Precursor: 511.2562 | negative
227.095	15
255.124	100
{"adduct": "[2M-H]-", "formula": "C14H16N4O", "smiles": "C(c1nc(=O)[nH][nH]1)N1CC2(CCC2)c2ccccc21", "instrument": "Bruker timsTOF Pro 2", "collision_energy": "40 eV", "ccs": "234.5"}
